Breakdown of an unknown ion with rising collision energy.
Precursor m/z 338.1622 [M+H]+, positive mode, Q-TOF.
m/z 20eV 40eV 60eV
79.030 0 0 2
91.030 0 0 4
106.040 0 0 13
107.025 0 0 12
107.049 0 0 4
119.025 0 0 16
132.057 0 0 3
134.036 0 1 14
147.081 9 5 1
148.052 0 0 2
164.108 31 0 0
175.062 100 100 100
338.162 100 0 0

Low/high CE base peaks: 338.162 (C18H20N5O2+) / 175.062 (C8H7N4O+).
{"fragments": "175.062 C8H7N4O+, 164.108 C10H14NO+", "formula": "C18H19N5O2", "smiles": "Cc1nc2ccc(NC(=O)N3CCCC3c3ccc(O)cc3)cn2n1"}
